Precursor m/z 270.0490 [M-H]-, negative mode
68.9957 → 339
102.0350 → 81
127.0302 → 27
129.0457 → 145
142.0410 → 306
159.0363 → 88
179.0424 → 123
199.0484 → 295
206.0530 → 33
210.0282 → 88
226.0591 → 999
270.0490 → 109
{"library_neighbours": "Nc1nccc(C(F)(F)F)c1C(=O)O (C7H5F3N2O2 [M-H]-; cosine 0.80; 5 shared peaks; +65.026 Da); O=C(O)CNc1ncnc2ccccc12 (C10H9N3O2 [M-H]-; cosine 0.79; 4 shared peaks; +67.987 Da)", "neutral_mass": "271.0569", "candidate_formulas": "C14H7F2N3O (+2.1 ppm), C11H8F3N3O2 (-2.2 ppm), C7H15FN3O3PS (+2.6 ppm); 16 CHNOPSFCl formulas within 5 ppm", "formula": "C11H8F3N3O2", "neutral_losses": "CO2 (carbon dioxide) to 226.0591", "smiles": "c1cccc2nc(C(F)(F)F)nc(NCC(=O)O)c12", "instrument": "Orbitrap ID-X", "collision_energy": "stepped or merged NCE 20/30/60"}
